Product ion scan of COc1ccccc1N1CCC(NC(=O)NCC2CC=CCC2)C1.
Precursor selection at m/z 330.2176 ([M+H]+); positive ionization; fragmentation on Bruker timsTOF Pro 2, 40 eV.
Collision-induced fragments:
strong (>30%): 176.1076 [C11H14NO+]
medium (5-30%): 133.0531 [C8H7NO+] 136.0765 [C8H10NO+] 160.0768 [C10H10NO+] 161.0843 [C10H11NO+] 193.1344 [C11H17N2O+] 219.1137 [C12H15N2O2+]
weak (<5%): 148.0764 [C9H10NO+]
